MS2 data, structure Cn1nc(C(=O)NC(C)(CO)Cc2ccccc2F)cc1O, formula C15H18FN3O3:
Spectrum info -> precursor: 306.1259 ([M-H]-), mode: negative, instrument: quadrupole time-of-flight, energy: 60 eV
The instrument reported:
|| m/z || intensité [%] || attribution ||
|| 82.0159 || 88 || C3H2N2O- ||
|| 89.0378 || 5 || C7H5- ||
|| 95.0248 || 3 || C4H3N2O- ||
|| 97.0393 || 69 || C4H5N2O- ||
|| 98.0251 || 3 || C4H4NO2- ||
|| 107.0471 || 3 ||  ||
|| 109.0450 || 100 || C7H6F- ||
|| 122.0348 || 4 || C5H4N3O- ||
|| 122.0383 || 7 ||  ||
|| 125.0228 || 2 ||  ||
|| 130.0670 || 12 ||  ||
|| 137.0722 || 7 ||  ||
|| 138.0407 || 3 ||  ||
|| 140.0546 || 8 ||  ||
|| 144.0452 || 9 || C9H6NO- ||
|| 152.0829 || 5 || C7H10N3O- ||
|| 178.0638 || 6 ||  ||
|| 180.0771 || 23 || C8H10N3O2- ||
|| 180.0813 || 8 ||  ||
Collision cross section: 183.5
